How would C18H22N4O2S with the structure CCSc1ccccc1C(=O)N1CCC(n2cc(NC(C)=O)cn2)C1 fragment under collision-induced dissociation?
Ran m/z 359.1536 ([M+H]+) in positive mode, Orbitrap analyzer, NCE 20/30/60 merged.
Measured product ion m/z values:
165.0368 999 C9H9OS+
147.0259 611 C9H7S+
135.0258 478 C8H7S+
359.1539 211 C18H23N4O2S+
137.0416 73 C8H9S+
132.0564 61
123.0258 51 C7H7S+
109.0101 46 C6H5S+
91.0537 45
137.0050 43 C7H5OS+
